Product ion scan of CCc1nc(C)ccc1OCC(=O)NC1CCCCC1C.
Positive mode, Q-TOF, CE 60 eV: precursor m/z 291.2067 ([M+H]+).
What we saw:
138.0918 | 92 [C8H12NO+]; 136.0761 | 13 [C8H10NO+]; 123.0683 | 100 [C7H9NO+]; 110.0605 | 4 [C6H8NO+]; 95.0730 | 19 [C6H9N+]; 94.0653 | 23 [C6H8N+]; 80.0494 | 3 [C5H6N+]
Collision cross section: 178.6
